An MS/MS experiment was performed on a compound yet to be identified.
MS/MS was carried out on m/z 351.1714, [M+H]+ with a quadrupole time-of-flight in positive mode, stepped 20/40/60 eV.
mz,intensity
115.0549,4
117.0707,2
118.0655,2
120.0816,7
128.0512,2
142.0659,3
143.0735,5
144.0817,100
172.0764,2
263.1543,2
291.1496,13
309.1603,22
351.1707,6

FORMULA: C21H22N2O3
SMILES: CC(=O)OCCc1cccc(NC(=O)Cc2c[nH]c3cccc(C)c23)c1
